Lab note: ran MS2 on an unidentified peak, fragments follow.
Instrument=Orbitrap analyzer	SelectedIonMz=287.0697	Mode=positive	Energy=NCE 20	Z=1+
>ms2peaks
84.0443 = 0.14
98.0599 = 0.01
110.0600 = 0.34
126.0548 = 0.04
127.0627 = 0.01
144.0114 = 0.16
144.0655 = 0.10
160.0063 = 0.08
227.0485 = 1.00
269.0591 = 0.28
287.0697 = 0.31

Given [M+H]+, one obtains M = 287.0697 - 1.0073 = 286.0624 Da.
My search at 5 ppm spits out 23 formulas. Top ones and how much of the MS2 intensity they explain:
C11H14N2O5S +0.3 ppm, 100%
C9H8F2N6O3 -0.6 ppm, 95%
C9H16F2N2O2S2 +1.0 ppm, 100%
C13H11N4O2P +1.6 ppm, 88%
C12H7FN6O2 +3.4 ppm, 71%
Rather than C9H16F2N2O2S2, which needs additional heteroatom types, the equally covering C11H14N2O5S is selected (+0.3 ppm, RDBE 6).
Given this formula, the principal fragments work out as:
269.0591 C11H13N2O4S+, loss of water (H2O)
227.0485 C9H11N2O3S+, loss of acetic acid (C2H4O2)
160.0063 C5H6NO3S+, loss of C6H9NO2
144.0655 C6H10NO3+, loss of C5H5NO2S
144.0114 C5H6NO2S+, loss of C6H9NO3
110.0600 C6H8NO+, loss of C5H7NO4S
84.0443 C4H6NO+, loss of C7H9NO4S
Interpreted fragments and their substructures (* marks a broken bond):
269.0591 *C(=O)CC1CN(S(=O)(=O)c2cccnc2)CCO1
227.0485 *C1CN(S(=O)(=O)c2cccnc2)CCO1
160.0063 *CC1CN(S(*)(=O)=O)CCO1
144.0655 *N1CCOC(CC(=O)O)C1
The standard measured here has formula C11H14N2O5S and structure O=C(O)CC1CN(S(=O)(=O)c2cccnc2)CCO1.
